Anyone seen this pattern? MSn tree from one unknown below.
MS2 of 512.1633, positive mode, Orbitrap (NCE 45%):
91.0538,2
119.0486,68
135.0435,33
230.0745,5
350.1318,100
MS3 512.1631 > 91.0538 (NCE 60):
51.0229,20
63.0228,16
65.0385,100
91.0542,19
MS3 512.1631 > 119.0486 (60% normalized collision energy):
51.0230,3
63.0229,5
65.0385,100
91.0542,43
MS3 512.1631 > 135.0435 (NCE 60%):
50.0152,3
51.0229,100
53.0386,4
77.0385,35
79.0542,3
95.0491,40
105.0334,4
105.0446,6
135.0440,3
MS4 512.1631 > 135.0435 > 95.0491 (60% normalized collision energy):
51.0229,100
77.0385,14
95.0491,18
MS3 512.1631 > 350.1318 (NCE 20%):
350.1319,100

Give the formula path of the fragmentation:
C29H26N3O4S+ -(C22H19N3O4S)-> C7H7+
C29H26N3O4S+ -(C21H19N3O3S)-> C8H7O+
C29H26N3O4S+ -(C21H19N3O2S)-> C8H7O2+ -(C2O)-> C6H7O+
C29H26N3O4S+ -(C9H6O3)-> C20H20N3OS+
Adduct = [M+H]+
Formula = C29H25N3O4S
Smiles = Cc1ccccc1C(=O)N1CCc2cc(-c3nc(NC(=O)Cc4ccc5c(c4)OCO5)sc3C)ccc21
